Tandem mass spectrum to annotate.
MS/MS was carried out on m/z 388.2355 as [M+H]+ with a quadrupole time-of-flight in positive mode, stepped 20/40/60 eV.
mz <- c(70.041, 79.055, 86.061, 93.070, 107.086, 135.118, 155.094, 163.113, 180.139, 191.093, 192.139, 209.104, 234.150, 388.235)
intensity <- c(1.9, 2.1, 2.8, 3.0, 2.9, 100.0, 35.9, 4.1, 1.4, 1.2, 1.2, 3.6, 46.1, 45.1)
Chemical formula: C20H29N5O3. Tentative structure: O=C(CCNC(=O)C12CC3CC(CC(C3)C1)C2)N1CCOCC1c1nc[nH]n1.
